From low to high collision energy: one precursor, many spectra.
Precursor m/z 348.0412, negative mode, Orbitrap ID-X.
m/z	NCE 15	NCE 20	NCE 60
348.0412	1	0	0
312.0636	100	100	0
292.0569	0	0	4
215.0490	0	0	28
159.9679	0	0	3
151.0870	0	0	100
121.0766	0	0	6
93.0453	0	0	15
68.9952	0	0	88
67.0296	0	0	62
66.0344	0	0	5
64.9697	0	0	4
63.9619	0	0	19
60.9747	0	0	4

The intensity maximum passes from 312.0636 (C10H13F3N3O3S-) at low energy to 151.0870 (C8H11N2O-) at high energy.
adduct	[M+Cl]-
fragments	312.0636 C10H13F3N3O3S-; 215.0490 C8H11N2O3S-; 151.0870 C8H11N2O-; 93.0453 C5H5N2-; 68.9952 CF3-; 67.0296 C3H3N2-; 63.9619 O2S-
formula	C10H14F3N3O3S
smiles	O=S(=O)(NCC(F)(F)F)c1cnn(C2CCOCC2)c1
